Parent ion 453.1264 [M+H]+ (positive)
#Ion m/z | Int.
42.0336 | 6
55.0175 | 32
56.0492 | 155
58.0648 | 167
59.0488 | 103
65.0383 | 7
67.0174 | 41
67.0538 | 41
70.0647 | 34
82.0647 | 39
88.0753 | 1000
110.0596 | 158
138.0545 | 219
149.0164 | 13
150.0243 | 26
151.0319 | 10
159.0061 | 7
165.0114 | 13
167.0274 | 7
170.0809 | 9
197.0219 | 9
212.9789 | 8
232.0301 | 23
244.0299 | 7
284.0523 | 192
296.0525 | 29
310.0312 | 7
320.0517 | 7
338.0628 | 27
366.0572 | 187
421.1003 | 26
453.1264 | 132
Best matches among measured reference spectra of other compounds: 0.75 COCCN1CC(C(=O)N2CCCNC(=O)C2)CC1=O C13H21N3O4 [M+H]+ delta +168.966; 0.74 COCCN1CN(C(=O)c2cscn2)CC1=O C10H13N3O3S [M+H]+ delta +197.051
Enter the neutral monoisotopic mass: 452.1188
Formulas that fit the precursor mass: C19H24N4O5S2 (+0.7 ppm), C23H23ClF2O5 (-2.4 ppm), C16H17FN8O7 (-2.9 ppm), C15H24N4O10S (-4.8 ppm); 166 CHNOPSFCl formulas within 5 ppm
Write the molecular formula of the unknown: C19H24N4O5S2
Identify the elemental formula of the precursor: C19H25N4O5S2+
Which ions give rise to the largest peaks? 366.0572 C15H16N3O4S2+, 284.0523 C11H14N3O2S2+, 138.0545 C7H8NO2+, 110.0596 C6H8NO+, 88.0753 C4H10NO+, 59.0488 C3H7O+, 58.0648 C3H8N+, 56.0492 C3H6N+
What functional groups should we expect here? amide; lactam; methoxy; sulfonamide; benzene ring; pyrrolidine; thiazole
Structure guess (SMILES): COCCN1CC(C(=O)Nc2nc3ccc(S(=O)(=O)N4CCCC4)cc3s2)CC1=O
MS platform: Orbitrap ID-X
Which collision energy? NCE 20/30/60 merged
